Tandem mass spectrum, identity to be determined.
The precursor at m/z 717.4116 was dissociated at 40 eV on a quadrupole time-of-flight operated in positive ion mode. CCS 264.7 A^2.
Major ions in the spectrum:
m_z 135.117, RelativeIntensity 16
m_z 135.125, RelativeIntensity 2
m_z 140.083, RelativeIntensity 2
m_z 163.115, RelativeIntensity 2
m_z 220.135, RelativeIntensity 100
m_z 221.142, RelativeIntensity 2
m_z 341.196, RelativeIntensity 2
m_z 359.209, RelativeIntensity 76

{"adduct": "[2M+H]+", "formula": "C19H26N4O3", "smiles": "O=C(CNC(=O)C12CC3CC(CC(C3)C1)C2)NCc1nc(C2CC2)no1"}
